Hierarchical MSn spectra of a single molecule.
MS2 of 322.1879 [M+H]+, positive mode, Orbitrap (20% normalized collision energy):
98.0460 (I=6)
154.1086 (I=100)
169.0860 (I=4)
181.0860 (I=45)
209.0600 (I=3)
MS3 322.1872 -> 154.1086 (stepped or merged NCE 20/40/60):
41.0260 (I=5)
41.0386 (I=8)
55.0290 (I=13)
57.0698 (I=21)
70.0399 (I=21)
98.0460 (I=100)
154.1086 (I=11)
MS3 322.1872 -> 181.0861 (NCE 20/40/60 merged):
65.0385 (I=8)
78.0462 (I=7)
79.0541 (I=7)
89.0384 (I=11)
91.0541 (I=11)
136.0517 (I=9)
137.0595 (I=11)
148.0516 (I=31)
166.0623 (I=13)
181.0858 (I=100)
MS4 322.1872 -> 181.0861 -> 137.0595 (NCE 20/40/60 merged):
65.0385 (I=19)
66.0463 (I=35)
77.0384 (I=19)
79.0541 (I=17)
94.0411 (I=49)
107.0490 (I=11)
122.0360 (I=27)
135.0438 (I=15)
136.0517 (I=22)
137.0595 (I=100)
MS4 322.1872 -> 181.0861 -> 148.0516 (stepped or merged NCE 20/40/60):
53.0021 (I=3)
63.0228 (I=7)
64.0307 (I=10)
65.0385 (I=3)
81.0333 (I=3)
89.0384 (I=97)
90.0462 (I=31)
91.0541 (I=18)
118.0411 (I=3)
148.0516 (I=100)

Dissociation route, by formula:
C15H24N5O3+ -(C9H12O3)-> C6H12N5+
C15H24N5O3+ -(C5H11N5)-> C10H13O3+ -(C2H4O)-> C8H9O2+
C15H24N5O3+ -(C5H11N5)-> C10H13O3+ -(CH5O)-> C9H8O2+
1. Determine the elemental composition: C15H23N5O3
2. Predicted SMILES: CCCCn1nnc(NCc2cc(OC)c(OC)c(OC)c2)n1
3. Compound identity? 2-butyl-N-(3,4,5-trimethoxybenzyl)-2H-tetrazol-5-amine
